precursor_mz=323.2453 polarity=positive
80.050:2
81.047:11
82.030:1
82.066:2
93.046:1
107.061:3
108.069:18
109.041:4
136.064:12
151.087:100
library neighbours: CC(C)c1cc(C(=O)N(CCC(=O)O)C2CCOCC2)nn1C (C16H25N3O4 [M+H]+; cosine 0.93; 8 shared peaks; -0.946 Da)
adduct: [M+H]+
formula: C17H30N4O2
fragments: 151.087 C8H11N2O+; 136.064 C7H8N2O+; 108.069 C6H8N2+
smiles: CC(C)c1cc(C(=O)N2CCN(CC(C)(C)O)CC2C)n(C)n1
instrument: Bruker timsTOF Pro 2
collision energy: 60 eV
